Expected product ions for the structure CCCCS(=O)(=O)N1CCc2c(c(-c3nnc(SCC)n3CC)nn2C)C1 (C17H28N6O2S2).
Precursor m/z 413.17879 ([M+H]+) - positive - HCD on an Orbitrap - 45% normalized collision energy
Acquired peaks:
231.13528:81[C11H15N6+] 232.15579:529 234.08080:71[C10H12N5S+] 235.08830:297 236.09635:661[C10H14N5S+] 237.10236:74 262.11187:701[C12H16N5S+] 263.11836:999 264.12706:432[C12H18N5S+] 265.12417:471[C11H17N6S+] 277.12288:113[C12H17N6S+] 291.13889:392[C13H19N6S+] 292.14691:105 293.15442:530[C13H21N6S+] 385.14750:338[C15H25N6O2S2+] 413.17916:447[C17H29N6O2S2+]
